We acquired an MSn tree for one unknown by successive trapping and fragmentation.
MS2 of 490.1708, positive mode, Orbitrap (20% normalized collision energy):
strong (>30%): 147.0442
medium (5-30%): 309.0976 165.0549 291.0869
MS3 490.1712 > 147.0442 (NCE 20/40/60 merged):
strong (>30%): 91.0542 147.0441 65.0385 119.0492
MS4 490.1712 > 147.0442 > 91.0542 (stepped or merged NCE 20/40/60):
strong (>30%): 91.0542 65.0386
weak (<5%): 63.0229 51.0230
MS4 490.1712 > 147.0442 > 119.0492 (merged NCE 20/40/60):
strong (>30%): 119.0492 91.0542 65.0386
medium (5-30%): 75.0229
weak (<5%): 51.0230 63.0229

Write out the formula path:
C24H28NO10+ -(C15H21NO8)-> C9H7O2+ -(C2O2)-> C7H7+
C24H28NO10+ -(C15H21NO8)-> C9H7O2+ -(CO)-> C8H7O+
- Adduct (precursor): [M+NH4]+
- Which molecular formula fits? C24H24O10
- Predicted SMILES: O=C(C=Cc1ccc(O)cc1)OCC1OC(OC(=Cc2ccccc2)C(=O)O)C(O)C(O)C1O
